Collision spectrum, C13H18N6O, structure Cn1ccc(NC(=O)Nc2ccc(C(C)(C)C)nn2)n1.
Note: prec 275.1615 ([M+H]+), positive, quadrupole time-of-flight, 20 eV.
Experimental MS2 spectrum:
strong (>30%): 124.051 152.119
medium (5-30%): 98.072 178.099 275.162
CCS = 167.2
